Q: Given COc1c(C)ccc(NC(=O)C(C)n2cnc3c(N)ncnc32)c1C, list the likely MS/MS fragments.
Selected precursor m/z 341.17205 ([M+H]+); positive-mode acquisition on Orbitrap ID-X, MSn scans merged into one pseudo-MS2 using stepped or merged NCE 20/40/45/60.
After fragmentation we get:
Ion m/z	int [%]	annotation
65.01334	17
92.02425	14
119.03514	42	C5H3N4+
133.05211	10	C8H7NO+
136.06165	100	C5H6N5+
137.04569	10
145.05080	14	C7H5N4+
148.07557	21	C9H10NO+
162.07735	31	C7H8N5+
176.07061	18	C10H10NO2+
178.12266	18	C11H16NO+
341.17181	11	C17H21N6O2+
